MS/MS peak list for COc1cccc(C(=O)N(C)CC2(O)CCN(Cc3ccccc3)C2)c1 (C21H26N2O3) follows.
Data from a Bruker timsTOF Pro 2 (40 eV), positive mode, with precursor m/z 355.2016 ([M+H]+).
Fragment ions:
# ProductMz	RA
172.113	0.45
160.113	0.02
135.045	0.33
107.049	0.08
91.055	1.00
77.039	0.03
